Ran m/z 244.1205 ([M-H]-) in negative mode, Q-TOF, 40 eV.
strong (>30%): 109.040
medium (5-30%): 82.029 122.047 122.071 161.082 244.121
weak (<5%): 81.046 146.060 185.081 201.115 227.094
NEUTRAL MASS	245.1277
NEUTRAL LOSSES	H3N (ammonia) to 227.094
FORMULA	C12H15N5O
RDBE	8
SMILES	Cc1cc(NCc2nc(C)cc(=O)[nH]2)nc(C)n1
NAME	2-{[(2,6-dimethylpyrimidin-4-yl)amino]methyl}-6-methyl-3,4-dihydropyrimidin-4-one
